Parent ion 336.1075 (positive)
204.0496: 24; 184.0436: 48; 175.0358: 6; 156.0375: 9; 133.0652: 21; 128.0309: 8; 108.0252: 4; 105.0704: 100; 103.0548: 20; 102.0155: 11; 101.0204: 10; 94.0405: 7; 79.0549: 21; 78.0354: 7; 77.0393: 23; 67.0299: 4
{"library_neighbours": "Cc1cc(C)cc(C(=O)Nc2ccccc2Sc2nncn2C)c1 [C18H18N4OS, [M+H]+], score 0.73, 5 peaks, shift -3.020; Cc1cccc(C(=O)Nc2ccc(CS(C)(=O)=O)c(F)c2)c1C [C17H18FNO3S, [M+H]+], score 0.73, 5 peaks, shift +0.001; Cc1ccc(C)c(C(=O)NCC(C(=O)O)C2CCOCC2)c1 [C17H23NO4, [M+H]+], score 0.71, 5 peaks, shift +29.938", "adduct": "[M+H]+", "formula": "C15H12F3N5O", "precursor_ion": "C15H13F3N5O+", "fragments": "204.0496 C6H5F3N5+; 133.0652 C9H9O+; 105.0704 C8H9+", "smiles": "FC(F)(F)c1nnc2ccc(NC3CCOc4ccccc43)nn12", "instrument": "Bruker timsTOF Pro 2", "collision_energy": "60 eV", "ccs": "175.8"}
